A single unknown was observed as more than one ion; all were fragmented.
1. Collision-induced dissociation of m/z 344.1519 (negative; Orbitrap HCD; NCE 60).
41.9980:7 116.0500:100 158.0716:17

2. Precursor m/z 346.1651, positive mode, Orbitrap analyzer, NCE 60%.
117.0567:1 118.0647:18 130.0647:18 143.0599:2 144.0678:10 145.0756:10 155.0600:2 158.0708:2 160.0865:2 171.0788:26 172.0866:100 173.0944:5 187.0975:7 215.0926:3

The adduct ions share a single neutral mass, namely 345.1592 from 344.1519 as [M-H]-; 345.1578 from 346.1651 as [M+H]+.
1. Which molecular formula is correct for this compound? C20H19N5O
2. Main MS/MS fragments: from the [M+H]+ precursor, 172.0866 C10H10N3+; 171.0788 C10H9N3+; 145.0756 C9H9N2+; 130.0647 C9H8N+; 118.0647 C8H8N+
3. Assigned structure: Cn1nccc1-c1ccc(CNC(=O)Cn2ccc3ccccc32)cn1
